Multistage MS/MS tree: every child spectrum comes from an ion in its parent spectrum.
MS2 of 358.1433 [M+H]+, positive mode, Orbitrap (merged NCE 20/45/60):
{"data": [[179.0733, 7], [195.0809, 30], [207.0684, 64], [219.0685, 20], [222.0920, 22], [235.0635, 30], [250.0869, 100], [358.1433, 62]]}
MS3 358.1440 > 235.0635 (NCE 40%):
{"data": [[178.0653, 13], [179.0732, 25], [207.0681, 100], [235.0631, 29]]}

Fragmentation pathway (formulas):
C23H20NO3+ -(C8H11O)-> C15H9NO2+
Question: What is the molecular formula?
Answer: C23H19NO3
Question: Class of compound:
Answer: Diphenylmethanes
Question: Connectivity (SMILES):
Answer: c1cccc2c1NC(=O)C2=C(c1ccc(OC)cc1)c1ccc(OC)cc1
